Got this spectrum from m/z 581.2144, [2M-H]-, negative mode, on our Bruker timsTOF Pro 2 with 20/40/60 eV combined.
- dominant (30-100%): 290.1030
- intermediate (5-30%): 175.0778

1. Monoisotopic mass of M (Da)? 291.1107
2. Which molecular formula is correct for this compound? C15H17NO5
3. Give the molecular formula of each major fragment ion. 290.1030 C15H16NO5-; 175.0778 C11H11O2-
4. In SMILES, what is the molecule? CC(NC(=O)C1CC1c1ccc2c(c1)OCCO2)C(=O)O
